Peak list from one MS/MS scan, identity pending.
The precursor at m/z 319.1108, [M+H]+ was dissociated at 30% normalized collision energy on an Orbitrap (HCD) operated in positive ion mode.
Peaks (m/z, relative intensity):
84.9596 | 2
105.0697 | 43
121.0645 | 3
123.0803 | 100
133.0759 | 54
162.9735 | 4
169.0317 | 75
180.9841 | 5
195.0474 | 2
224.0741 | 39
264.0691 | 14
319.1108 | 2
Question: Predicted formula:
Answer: C16H18N2O3S
Question: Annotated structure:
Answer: n1ccc(OC2CN(S(=O)(=O)c3cc(C)ccc3C)C2)cc1
